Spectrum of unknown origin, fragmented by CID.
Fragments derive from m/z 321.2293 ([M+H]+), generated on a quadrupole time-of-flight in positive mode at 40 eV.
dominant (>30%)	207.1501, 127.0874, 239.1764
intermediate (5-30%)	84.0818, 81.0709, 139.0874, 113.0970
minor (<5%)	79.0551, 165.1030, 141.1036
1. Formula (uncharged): C17H28N4O2
2. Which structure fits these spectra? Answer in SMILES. n1ccn(CC2CCCN2C(=O)NC2CCCCC2OC)c1C
